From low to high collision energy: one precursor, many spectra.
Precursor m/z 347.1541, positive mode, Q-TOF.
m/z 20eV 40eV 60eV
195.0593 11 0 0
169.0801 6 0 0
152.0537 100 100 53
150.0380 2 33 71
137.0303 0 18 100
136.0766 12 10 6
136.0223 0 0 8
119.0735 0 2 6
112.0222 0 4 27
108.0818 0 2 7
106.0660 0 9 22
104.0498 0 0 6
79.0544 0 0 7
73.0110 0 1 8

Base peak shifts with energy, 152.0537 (C8H10NS+) first, then 137.0303 (C7H7NS+) at the top of the ramp.
Adduct: [M+H]+
Fragments: 195.0593 C9H11N2OS+, 152.0537 C8H10NS+, 150.0380 C8H8NS+, 137.0303 C7H7NS+, 136.0766 C8H10NO+, 112.0222 C5H6NS+, 106.0660 C7H8N+
Formula: C17H22N4O2S
Smiles: COc1nc(C)ccc1CNC(=O)NC(c1ncc(C)s1)C1CC1
